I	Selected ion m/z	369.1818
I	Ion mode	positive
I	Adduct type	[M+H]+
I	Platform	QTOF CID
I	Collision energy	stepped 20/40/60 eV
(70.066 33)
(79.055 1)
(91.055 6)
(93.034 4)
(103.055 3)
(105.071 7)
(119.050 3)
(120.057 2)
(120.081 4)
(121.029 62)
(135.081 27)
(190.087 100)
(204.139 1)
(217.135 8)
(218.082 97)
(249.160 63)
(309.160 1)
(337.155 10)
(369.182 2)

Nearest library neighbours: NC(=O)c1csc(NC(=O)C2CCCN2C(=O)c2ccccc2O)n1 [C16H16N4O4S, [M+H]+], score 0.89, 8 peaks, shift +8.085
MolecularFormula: C21H24N2O4
Which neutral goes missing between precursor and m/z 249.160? C7H4O2
What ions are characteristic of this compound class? 91.055 = benzyl/tropylium; 70.066 = pyrrolinium (proline/pyrrolidine immonium)
Proposed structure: COCc1ccc(CNC(=O)C2CCCN2C(=O)c2ccccc2O)cc1
